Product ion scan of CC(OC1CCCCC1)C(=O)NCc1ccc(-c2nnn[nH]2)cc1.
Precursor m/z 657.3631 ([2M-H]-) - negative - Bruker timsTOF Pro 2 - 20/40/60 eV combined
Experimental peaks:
mz,intensity,formula
88.0403,38,C3H6NO2-
170.1189,343,C9H16NO2-
300.1736,167,
328.1791,999,C17H22N5O2-
Collision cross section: 257.4
